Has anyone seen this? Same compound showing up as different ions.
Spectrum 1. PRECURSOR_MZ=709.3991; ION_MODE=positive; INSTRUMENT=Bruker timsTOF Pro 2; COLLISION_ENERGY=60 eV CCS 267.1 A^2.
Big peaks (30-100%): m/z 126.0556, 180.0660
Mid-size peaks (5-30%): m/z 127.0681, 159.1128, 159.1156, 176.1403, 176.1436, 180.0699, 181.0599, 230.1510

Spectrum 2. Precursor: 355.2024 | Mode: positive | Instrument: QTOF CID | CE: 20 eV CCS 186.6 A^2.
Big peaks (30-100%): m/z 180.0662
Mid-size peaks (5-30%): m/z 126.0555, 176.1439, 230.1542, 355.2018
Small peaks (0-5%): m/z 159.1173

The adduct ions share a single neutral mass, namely 354.1959 from 709.3991 as [2M+H]+; 354.1951 from 355.2024 as [M+H]+.
FORMULA: C21H26N2O3
FRAGMENTS: from the [M+H]+ precursor, 230.1542 C15H20NO+; 180.0662 C9H10NO3+; 176.1439 C12H18N+; 159.1173 C12H15+; 126.0555 C6H8NO2+
SMILES: c1(O)cc(C)n(CCC(=O)N2CCCCC2c2ccc(C)cc2)c(=O)c1
